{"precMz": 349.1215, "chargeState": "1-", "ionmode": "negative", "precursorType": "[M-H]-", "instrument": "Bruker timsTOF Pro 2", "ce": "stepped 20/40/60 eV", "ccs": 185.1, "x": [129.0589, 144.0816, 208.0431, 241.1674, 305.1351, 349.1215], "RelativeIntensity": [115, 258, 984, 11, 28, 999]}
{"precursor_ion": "C17H21N2O4S-", "formula": "C17H22N2O4S", "groups": "carboxylic acid, sulfonamide, benzene ring, indole, piperidine", "smiles": "Cc1c(S(=O)(=O)N2CCCC(C)C2C(=O)O)c2ccccc2n1C"}
